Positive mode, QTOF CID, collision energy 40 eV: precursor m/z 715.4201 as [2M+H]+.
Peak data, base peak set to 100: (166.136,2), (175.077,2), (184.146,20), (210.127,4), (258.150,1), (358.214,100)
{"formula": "C20H27N3O3", "smiles": "COc1ccccc1C1CC1C(=O)N1CCC(N2CCCNC2=O)CC1"}
